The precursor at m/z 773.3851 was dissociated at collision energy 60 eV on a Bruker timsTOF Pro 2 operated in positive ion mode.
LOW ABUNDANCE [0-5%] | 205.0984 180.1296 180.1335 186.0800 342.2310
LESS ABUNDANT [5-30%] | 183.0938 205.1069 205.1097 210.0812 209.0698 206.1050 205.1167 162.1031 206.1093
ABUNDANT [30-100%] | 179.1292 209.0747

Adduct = [2M+H]+
Formula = C19H26N6OS
Fragments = 209.0747 C10H13N2OS+; 206.1050 C9H12N5O+; 205.1097 C10H13N4O+; 183.0938 C9H15N2S+; 179.1292 C9H15N4+; 162.1031 C9H12N3+
Smiles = CCC1CCc2nc(NC(=O)NC3CCN(c4cccnn4)CC3)sc2C1
Name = 3-(6-ethyl-4,5,6,7-tetrahydro-1,3-benzothiazol-2-yl)-1-[1-(pyridazin-3-yl)piperidin-4-yl]urea
